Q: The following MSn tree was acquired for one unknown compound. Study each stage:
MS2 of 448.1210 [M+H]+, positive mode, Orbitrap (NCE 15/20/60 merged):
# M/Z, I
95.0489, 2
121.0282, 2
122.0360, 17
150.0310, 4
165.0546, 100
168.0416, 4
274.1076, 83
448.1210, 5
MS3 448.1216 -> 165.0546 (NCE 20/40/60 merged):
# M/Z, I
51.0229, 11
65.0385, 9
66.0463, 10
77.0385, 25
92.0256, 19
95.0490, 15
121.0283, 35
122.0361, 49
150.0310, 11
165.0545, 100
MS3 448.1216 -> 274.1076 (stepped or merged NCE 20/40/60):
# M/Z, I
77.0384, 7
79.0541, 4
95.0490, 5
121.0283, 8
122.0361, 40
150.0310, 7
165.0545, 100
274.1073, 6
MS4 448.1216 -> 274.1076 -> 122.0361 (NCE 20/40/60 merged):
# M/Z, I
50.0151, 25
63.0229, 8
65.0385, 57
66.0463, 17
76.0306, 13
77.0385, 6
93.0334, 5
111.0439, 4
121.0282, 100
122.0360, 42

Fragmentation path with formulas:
C22H23FNO6S+ -(C13H14FNO3S)-> C9H9O3+
C22H23FNO6S+ -(C7H7FO2S)-> C15H16NO4+ -(C8H10NO2)-> C7H6O2+
Question: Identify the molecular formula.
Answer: C22H22FNO6S
Question: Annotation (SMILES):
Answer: COc1cccc(C(=O)NCC(c2ccco2)S(=O)(=O)c2ccc(F)c(C)c2)c1OC
